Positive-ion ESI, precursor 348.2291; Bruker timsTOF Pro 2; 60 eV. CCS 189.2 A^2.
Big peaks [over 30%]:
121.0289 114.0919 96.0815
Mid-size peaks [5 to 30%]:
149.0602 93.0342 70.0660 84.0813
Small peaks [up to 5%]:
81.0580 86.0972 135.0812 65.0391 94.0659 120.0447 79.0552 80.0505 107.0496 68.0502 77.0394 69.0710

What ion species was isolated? [M+H]+. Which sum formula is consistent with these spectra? C19H29N3O3. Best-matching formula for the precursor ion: C19H30N3O3+. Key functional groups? amide, tertiary amine, benzene ring, morpholine, pyrrolidine. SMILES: CCOc1ccc(C(=O)NC2CCN(CCN3CCOCC3)C2)cc1.
